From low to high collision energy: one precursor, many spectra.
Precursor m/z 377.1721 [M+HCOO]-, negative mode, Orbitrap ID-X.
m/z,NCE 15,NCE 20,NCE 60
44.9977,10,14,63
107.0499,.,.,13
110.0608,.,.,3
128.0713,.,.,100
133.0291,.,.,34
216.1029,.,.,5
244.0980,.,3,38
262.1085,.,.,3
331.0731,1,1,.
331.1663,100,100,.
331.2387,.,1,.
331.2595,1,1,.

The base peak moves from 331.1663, C18H23N2O4-, at the lowest energy to 128.0713, C6H10NO2-, at the highest.
{"fragments": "331.1663 C18H23N2O4-, 244.0980 C14H14NO3-, 133.0291 C8H5O2-, 128.0713 C6H10NO2-, 107.0499 C7H7O-", "formula": "C18H24N2O4", "name": "2-(3-hydroxyphenyl)-1-[4-(morpholine-4-carbonyl)piperidin-1-yl]ethan-1-one", "smiles": "c1c(O)cccc1CC(=O)N1CCC(C(=O)N2CCOCC2)CC1"}
